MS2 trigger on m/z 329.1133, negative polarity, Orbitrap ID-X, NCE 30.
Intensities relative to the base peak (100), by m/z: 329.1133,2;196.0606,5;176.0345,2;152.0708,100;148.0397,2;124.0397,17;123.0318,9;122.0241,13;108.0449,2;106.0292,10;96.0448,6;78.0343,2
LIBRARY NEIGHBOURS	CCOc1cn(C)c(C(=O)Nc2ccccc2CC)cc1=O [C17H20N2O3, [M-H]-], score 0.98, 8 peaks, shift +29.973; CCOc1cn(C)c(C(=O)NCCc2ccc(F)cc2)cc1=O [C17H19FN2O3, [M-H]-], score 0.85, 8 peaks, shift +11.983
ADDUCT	[M-H]-
FORMULA	C17H18N2O5
FRAGMENTS	152.0708 C8H10NO2-, 124.0397 C6H6NO2-, 123.0318 C6H5NO2-, 122.0241 C6H4NO2-, 106.0292 C6H4NO-
SMILES	O1COc2cc(CNC(=O)c3cc(=O)c(OCC)cn3C)ccc21
